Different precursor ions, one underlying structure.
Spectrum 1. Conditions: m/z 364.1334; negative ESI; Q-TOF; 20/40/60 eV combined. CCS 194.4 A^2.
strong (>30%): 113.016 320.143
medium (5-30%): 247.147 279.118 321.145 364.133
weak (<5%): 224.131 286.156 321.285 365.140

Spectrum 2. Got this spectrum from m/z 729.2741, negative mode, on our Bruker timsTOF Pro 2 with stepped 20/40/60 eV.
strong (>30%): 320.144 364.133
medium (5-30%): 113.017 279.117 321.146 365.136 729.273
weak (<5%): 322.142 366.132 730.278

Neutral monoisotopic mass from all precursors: 365.1407 from 364.1334 as [M-H]-; 365.1407 from 729.2741 as [2M-H]-.
- Molecular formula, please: C17H23N3O4S
- Which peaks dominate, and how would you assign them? from the [M-H]- precursor, 320.143 C16H22N3O2S-
- Identify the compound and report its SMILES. O=C(O)c1csc(CNC(=O)C2CC(=O)N(C3CCCCCC3)C2)n1
